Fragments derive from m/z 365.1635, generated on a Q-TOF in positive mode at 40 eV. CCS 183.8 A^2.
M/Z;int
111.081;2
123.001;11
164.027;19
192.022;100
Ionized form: [M+H]+
Molecular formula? C19H25ClN2O3
What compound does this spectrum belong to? 3-chloro-N-[3-ethoxy-1-(hydroxymethyl)-2,2-dimethylcyclobutyl]-1-methyl-1H-indole-2-carboxamide
Predicted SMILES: CCOC1CC(CO)(NC(=O)c2c(Cl)c3ccccc3n2C)C1(C)C
